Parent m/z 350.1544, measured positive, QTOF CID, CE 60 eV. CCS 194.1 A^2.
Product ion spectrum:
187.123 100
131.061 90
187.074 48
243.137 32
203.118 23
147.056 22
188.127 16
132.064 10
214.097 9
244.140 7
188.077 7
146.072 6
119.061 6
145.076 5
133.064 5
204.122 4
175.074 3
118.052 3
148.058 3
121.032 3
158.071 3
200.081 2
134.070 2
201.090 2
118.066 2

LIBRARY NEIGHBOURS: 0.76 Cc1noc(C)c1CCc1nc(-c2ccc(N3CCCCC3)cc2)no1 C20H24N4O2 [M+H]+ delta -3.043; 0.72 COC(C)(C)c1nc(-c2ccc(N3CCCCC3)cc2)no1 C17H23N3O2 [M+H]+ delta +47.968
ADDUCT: [M+H]+
CANDIDATE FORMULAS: C10H23N9OS2 (+1.2 ppm), C14H21F6NO2 (-1.5 ppm), C17H23N3O3S (+3.2 ppm); 58 CHNOPSFCl formulas within 10 ppm
FORMULA: C17H23N3O3S
RDBE: 8
GROUPS: sulfone; aniline nitrogen; benzene ring; piperidine
SMILES: CS(=O)(=O)CCCc1nc(-c2ccc(N3CCCCC3)cc2)no1
